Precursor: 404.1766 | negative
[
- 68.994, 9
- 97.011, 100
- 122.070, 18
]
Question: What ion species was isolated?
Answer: [M+HCOO]-
Question: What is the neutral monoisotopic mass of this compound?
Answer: 359.1780
Question: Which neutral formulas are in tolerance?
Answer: C18H25N5OS (+1.2 ppm), C23H22FN3 (-3.8 ppm), C10H21F4N9O (-5.9 ppm), C18H30FNOS2 (+8.7 ppm); 48 CHNOPSFCl formulas within 10 ppm
Question: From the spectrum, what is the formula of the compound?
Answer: C18H25N5OS
Question: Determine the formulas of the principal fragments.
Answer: 122.070 C6H8N3-, 97.011 C5H5S-
Question: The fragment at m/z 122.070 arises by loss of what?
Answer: C13H18N2O3S
Question: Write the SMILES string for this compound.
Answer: n12c(nnc1C1CCCCN1C(=O)NCc1cc(C)cs1)CCCC2
Question: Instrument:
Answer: Bruker timsTOF Pro 2
Question: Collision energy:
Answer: 60 eV
Question: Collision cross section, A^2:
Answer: 206.6
